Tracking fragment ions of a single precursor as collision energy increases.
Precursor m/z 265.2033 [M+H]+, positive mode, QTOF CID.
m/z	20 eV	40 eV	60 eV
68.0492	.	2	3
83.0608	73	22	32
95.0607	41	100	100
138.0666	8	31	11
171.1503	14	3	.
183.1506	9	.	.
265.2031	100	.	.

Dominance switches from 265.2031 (C14H25N4O+) to 95.0607 (C5H7N2+) across the collision energy range.
- Can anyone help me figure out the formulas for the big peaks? 171.1503 C9H19N2O+, 138.0666 C6H8N3O+, 95.0607 C5H7N2+, 83.0608 C4H7N2+
- What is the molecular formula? C14H24N4O
- Proposed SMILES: Cc1n[nH]cc1CNC(=O)NCC1CCC(C)CC1
